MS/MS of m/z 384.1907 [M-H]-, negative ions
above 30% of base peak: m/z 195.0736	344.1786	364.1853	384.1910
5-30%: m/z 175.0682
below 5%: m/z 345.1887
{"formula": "C19H26F3N3O2", "precursor_ion": "C19H25F3N3O2-", "fragments": "364.1853 C19H24F2N3O2-; 344.1786 C19H23FN3O2-; 195.0736 C10H9F2N2-; 175.0682 C10H8FN2-", "smiles": "Cc1nc2c(c(C(F)(F)F)n1)CC(C(=O)NCC1(CO)CCCCC1)CC2", "instrument": "Bruker timsTOF Pro 2", "collision_energy": "20 eV", "ccs": "189.6"}
